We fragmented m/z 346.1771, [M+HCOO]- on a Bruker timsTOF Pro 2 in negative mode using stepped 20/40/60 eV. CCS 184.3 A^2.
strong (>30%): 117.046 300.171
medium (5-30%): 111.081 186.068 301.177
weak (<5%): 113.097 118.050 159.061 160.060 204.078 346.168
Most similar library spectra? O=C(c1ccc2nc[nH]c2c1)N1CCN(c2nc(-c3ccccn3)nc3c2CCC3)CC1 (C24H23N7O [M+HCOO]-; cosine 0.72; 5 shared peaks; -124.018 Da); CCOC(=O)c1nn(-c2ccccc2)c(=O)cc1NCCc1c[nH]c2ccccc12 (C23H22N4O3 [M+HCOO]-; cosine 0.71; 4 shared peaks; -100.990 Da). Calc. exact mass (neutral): 301.1790. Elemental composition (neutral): C17H23N3O2. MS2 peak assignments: 300.171 C17H22N3O2-; 186.068 C10H8N3O-; 117.046 C7H5N2-; 113.097 C7H13O-; 111.081 C7H11O-. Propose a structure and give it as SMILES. O=C(NCCOC1CCCCCC1)c1ccc2nccn2c1.
